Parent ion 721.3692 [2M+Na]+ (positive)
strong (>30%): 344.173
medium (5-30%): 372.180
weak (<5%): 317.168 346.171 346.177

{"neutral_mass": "349.1903", "formula": "C20H23N5O", "fragments": "372.180 C20H23N5NaO+", "smiles": "Cc1ccc(C)c(N(C(=O)Cc2ccc(-n3cnnn3)cc2)C(C)C)c1", "name": "N-(2,5-dimethylphenyl)-N-(propan-2-yl)-2-[4-(1H-1,2,3,4-tetrazol-1-yl)phenyl]acetamide", "instrument": "Bruker timsTOF Pro 2", "collision_energy": "40 eV", "ccs": "269.1"}
